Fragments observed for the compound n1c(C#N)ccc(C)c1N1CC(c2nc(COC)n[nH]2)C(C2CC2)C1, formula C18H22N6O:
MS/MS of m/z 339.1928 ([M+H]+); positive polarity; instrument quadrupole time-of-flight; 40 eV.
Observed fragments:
INTERMEDIATE:
117.0469 [C7H5N2+]	133.0654	160.0876 [C9H10N3+]	174.1033 [C10H12N3+]	196.0875 [C12H10N3+]	210.1029 [C13H12N3+]	224.1187 [C14H14N3+]
DOMINANT:
134.0725 [C7H8N3+]	146.0718 [C8H8N3+]	162.1032 [C9H12N3+]	184.0876 [C11H10N3+]	226.1350 [C14H16N3+]
